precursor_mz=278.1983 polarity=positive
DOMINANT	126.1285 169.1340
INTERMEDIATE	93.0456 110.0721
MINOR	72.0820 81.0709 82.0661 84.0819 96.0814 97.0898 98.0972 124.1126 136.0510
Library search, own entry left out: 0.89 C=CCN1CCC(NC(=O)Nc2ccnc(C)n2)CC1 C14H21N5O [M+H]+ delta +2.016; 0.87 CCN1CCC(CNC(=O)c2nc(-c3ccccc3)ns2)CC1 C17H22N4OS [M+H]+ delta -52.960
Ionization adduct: [M+H]+
Monoisotopic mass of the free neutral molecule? 277.1903
Formula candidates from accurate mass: C11H24FN5O2 (-1.4 ppm), C14H23N5O (+2.8 ppm), C12H28N3O2P (-3.2 ppm), C13H27NO5 (+7.6 ppm); 7 CHNOPSFCl formulas within 10 ppm
What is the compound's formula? C14H23N5O
Main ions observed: 169.1340 C9H17N2O+; 126.1285 C8H16N+; 124.1126 C8H14N+; 110.0721 C5H8N3+; 98.0972 C6H12N+; 93.0456 C5H5N2+; 84.0819 C5H10N+
Deduced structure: CCN1CCC(CNC(=O)NCc2cnccn2)CC1
Instrument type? Bruker timsTOF Pro 2
Which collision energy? 40 eV
CCS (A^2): 165.7
